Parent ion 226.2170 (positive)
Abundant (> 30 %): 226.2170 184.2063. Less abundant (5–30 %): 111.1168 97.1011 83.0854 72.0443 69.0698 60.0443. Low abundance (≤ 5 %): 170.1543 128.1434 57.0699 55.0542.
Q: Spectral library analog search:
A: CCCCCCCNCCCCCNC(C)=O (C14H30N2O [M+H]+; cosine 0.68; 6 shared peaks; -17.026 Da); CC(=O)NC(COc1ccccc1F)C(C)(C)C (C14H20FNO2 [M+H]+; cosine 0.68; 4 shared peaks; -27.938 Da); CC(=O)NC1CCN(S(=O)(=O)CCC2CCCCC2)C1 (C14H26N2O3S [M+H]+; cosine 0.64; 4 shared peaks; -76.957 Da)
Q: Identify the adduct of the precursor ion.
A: [M+H-H2O]+
Q: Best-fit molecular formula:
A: C14H29NO2
Q: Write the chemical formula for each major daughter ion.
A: 184.2063 C12H26N+, 97.1011 C7H13+, 72.0443 C3H6NO+, 69.0698 C5H9+, 60.0443 C2H6NO+
Q: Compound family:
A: Organic oxygen compounds > Organooxygen compounds > Alcohols and polyols
Q: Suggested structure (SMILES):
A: CC(C)(O)CCCCCCCCCNC(C)=O
Q: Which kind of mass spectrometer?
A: Orbitrap ID-X
Q: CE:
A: NCE 20%
